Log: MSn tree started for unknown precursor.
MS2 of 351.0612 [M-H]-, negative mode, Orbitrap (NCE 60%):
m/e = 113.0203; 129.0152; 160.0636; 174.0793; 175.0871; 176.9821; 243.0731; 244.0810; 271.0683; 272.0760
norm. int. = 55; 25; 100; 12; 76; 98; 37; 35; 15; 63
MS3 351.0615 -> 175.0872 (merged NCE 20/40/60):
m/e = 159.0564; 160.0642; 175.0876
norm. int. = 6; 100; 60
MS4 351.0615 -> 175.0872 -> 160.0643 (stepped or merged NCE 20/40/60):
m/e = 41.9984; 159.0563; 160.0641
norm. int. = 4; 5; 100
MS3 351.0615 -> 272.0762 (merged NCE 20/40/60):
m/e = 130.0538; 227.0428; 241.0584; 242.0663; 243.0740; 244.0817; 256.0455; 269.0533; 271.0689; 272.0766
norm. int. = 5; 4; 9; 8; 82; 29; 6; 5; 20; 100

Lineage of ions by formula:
C16H13F2N2O3S- -(C6H2F2O2S)-> C10H11N2O- -(CH3)-> C9H8N2O-
{"formula": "C16H14F2N2O3S", "smiles": "CN1C(=O)CCc2cc(NS(=O)(=O)c3cc(F)cc(F)c3)ccc21"}
